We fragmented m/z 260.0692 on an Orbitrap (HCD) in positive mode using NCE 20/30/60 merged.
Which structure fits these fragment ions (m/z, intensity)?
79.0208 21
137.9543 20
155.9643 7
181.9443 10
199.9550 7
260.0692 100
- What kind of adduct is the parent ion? [M+Na]+
- Give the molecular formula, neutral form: C12H12FNO3
